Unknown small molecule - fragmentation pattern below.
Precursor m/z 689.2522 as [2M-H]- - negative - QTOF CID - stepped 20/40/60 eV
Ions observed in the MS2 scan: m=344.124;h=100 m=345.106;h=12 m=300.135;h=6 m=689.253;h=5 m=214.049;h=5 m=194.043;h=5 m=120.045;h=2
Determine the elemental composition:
C15H18F3N3O3
Translate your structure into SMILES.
O=C(O)c1cccc(C(=O)NCC(N2CCNCC2)C(F)(F)F)c1
